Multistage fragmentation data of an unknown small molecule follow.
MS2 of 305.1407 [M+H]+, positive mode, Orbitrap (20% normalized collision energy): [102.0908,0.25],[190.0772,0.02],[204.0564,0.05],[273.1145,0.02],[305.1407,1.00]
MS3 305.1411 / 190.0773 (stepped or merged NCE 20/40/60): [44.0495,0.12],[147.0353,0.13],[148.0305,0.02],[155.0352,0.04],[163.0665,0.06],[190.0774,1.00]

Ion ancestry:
C15H18FN4O2+, minus C5H9NO2 gives C10H9FN3+
FORMULA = C15H17FN4O2
SMILES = C(COC)N1CCN(c2ncnc3cccc(F)c23)CC1=O
